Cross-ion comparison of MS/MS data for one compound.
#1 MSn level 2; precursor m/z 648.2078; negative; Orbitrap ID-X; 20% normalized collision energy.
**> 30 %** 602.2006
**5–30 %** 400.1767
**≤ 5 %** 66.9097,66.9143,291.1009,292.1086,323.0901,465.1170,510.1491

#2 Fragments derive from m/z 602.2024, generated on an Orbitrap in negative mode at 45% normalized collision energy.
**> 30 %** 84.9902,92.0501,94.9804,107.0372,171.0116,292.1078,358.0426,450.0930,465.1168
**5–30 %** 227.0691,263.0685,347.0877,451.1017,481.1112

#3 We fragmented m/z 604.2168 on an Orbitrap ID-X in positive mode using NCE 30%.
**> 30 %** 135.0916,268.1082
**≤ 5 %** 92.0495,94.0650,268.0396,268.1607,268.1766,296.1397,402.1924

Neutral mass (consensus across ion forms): 603.2096 from 648.2078 as [M+HCOO]-, 603.2097 from 602.2024 as [M-H]-, 603.2095 from 604.2168 as [M+H]+
Formula: C32H28F3N5O4
Fragments: from the [M-H]- precursor, 92.0501 C6H6N-; 84.9902 CF3O-
Smiles: CCOc1ccc(-n2c(C(C)N(Cc3cccnc3)C(=O)Cc3ccc(OC(F)(F)F)cc3)nc3ncccc3c2=O)cc1
